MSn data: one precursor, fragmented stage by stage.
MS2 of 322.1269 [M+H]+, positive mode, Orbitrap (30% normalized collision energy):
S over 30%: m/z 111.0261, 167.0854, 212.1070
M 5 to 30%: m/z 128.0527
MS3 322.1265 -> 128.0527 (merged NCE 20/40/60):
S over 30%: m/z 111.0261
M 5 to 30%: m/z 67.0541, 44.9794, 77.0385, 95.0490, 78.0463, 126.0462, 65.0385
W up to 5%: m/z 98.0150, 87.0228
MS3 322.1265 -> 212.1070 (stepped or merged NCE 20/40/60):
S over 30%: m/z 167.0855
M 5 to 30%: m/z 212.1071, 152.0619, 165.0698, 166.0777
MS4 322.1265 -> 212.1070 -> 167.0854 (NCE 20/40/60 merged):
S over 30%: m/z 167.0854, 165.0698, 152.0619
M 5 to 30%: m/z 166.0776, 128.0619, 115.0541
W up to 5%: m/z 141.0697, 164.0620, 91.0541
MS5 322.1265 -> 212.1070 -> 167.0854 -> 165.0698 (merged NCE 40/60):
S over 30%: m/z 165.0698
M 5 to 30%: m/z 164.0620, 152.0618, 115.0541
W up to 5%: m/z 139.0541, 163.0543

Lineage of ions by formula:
C20H20NOS+ -(C14H10O)-> C6H10NS+
C20H20NOS+ -(C6H6S)-> C14H14NO+ -(CH3NO)-> C13H11+ -(H2)-> C13H9+
Suggest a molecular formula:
C20H19NOS
Which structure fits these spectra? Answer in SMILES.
O=C(Cc1ccc(-c2ccccc2)cc1)NCCc1cccs1
Identify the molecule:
2-[1,1'-biphenyl]-4-yl-N-[2-(2-thienyl)ethyl]acetamide
